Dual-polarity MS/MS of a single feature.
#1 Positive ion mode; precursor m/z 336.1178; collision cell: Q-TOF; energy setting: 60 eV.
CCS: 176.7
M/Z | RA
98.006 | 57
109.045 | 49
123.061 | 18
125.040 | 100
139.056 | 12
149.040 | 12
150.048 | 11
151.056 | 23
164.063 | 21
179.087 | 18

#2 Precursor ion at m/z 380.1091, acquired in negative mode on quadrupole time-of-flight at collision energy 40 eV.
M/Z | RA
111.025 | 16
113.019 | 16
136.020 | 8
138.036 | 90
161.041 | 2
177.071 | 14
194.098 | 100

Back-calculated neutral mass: 335.1105 from 336.1178 as [M+H]+, 335.1109 from 380.1091 as [M+HCOO]-.
formula	C16H18FN3O2S
fragments	from the [M+HCOO]- precursor, 194.098 C11H13FNO-; 138.036 C7H5FNO-; 136.020 C7H3FNO-; 111.025 C6H4FO-
smiles	CC1(C)CC(NC(=O)NCc2cscn2)c2ccc(F)cc2O1
